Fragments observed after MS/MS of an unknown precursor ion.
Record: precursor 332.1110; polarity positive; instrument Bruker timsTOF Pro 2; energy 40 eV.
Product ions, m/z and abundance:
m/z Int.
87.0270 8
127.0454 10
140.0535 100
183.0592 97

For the [M+H]+ case the neutral comes to 332.1110 - 1.0073 = 331.1037 Da.
Elemental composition C13H21N3O3S2 (+3.9 ppm, RDBE 5), picked from 64 formulas within 10 ppm.
Can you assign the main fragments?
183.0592 C8H11N2OS+, loss of C5H11NO2S
140.0535 C7H10NS+, loss of C6H12N2O3S
127.0454 C6H9NS+, loss of C7H13N2O3S
87.0270 C4H7S+, loss of C9H15N3O3S
Fragments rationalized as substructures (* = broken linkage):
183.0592 *C(=O)NCCc1nc(C)c(C)s1
140.0535 *CCc1nc(C)c(C)s1
127.0454 *Cc1nc(C)c(C)s1
Formula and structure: C13H21N3O3S2; Cc1nc(CCNC(=O)N2CCS(=O)(=O)CC2C)sc1C
